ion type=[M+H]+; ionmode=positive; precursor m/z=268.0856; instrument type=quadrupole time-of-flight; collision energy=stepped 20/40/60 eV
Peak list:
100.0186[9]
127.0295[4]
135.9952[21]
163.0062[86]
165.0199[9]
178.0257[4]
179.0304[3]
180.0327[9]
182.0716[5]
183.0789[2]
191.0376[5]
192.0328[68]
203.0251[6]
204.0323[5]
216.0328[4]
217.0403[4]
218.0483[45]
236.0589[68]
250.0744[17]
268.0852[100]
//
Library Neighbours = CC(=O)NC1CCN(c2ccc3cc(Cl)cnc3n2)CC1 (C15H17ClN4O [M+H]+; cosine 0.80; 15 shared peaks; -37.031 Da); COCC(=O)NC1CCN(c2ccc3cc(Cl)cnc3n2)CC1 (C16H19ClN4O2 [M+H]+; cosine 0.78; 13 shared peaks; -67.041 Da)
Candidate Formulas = C12H14ClN3O2 (+3.3 ppm), C8H7F2N9 (-3.5 ppm), C11H14N3O3P (+3.9 ppm), C10H10F5N3 (-4.4 ppm); 23 CHNOPSFCl formulas within 10 ppm
Formula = C12H14ClN3O2
Rdbe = 7
Smiles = COCC(O)CNc1ccc2cc(Cl)cnc2n1
